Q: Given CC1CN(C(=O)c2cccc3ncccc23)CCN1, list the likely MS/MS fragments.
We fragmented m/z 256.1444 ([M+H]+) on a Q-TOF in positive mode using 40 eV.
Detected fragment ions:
(103.0544, 26) / (128.0496, 94) / (129.0574, 97) / (130.0655, 324) / (156.0447, 25) / (158.0604, 999).
Collision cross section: 162.6
